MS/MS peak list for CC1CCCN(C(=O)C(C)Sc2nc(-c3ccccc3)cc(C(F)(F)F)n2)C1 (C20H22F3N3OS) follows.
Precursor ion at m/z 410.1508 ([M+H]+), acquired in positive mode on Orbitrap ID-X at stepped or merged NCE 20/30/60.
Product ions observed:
| m/z | rel. int. | ion |
|---|---|---|
| 283.051 | 100 | C13H10F3N2S+ |
| 311.046 | 87 | C14H10F3N2OS+ |
| 410.151 | 19 | C20H23F3N3OS+ |
| 98.096 | 10 | C6H12N+ |
| 100.112 | 9 | C6H14N+ |
| 224.068 | 6 |  |
| 257.035 | 6 | C11H8F3N2S+ |
| 126.127 | 6 | C8H16N+ |
| 105.069 | 5 |  |
| 250.071 | 4 |  |
| 240.009 | 3 | C11H5F3NS+ |
| 183.041 | 3 |  |
| 263.045 | 3 | C13H9F2N2S+ |
